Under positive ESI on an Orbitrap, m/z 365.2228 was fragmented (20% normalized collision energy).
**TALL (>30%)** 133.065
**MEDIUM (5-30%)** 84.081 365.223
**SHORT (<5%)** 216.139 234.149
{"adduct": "[M+H]+", "formula": "C23H28N2O2", "fragments": "133.065 C9H9O+; 84.081 C5H10N+", "smiles": "Cc1cccc(C(=O)NC2(C)CCN(C(=O)c3cccc(C)c3C)C2)c1C"}
